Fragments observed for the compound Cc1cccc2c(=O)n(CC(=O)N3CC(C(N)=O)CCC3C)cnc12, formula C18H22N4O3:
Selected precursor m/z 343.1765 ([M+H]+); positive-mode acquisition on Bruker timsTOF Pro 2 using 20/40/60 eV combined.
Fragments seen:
116.0501 [0.11];
126.0921 [0.05] <C7H12NO+>;
143.0610 [0.43] <C9H7N2+>;
143.1186 [0.31] <C7H15N2O+>;
144.0472 [0.25];
173.0717 [0.84] <C10H9N2O+>;
201.0665 [1.00] <C11H9N2O2+>;
343.1772 [0.18] <C18H23N4O3+>
